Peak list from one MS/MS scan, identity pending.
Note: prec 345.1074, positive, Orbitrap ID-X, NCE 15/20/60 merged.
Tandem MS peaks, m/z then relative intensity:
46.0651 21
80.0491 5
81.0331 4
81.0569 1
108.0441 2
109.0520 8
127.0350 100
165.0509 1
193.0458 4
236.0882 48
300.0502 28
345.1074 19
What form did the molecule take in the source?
[M+H]+
Neutral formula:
C15H18F2N2O3S
Molecular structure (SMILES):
CN(C)C(CNS(=O)(=O)Cc1cc(F)ccc1F)c1ccco1
